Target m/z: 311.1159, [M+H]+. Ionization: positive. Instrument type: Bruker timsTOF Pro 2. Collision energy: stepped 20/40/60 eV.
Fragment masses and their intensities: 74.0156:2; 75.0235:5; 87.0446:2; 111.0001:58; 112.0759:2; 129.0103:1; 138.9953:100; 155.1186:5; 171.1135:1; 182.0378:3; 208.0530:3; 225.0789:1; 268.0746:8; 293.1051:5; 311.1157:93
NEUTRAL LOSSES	H2O (water) to 293.1051
FORMULA	C15H19ClN2O3
GROUPS	carboxylic acid, amide, tertiary amine, benzene ring, piperazine, aryl chloride
SMILES	O=C(O)CCCN1CCN(C(=O)c2ccc(Cl)cc2)CC1
